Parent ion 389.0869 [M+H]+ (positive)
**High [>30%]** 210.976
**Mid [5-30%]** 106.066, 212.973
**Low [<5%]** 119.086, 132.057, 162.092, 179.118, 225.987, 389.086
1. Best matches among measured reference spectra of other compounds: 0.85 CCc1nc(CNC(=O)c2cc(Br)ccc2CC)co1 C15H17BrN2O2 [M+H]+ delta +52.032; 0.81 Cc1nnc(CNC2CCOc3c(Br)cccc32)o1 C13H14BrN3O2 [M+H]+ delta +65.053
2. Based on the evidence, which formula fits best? C19H21BrN2O2
3. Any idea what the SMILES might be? CC(C(=O)NC1CCOc2ccc(Br)cc21)C(N)c1ccccc1
4. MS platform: Bruker timsTOF Pro 2
5. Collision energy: 20 eV
6. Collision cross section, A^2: 186.3
